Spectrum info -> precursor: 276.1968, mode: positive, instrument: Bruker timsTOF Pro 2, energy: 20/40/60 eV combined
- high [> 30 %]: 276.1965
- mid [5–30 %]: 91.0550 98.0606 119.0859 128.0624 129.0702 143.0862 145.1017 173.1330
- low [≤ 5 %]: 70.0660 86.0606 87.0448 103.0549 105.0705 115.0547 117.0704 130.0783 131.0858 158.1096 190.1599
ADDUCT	[M+H]+
FORMULA	C17H25NO2
RDBE	6
SMILES	C(CCN1CCCCC1c1cccc(C)c1C)C(=O)O
